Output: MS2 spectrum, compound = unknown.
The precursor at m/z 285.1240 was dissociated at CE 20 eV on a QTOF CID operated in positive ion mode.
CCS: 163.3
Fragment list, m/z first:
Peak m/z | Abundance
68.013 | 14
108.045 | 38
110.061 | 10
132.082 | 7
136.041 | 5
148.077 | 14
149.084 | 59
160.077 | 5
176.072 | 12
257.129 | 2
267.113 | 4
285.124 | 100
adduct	[M+H-NH3]+
formula	C16H19N3O3
smiles	CC(C)(N)c1cc(C(=O)N2CCCc3cccc(O)c32)on1
name	1-[3-(2-aminopropan-2-yl)-1,2-oxazole-5-carbonyl]-1,2,3,4-tetrahydroquinolin-8-ol
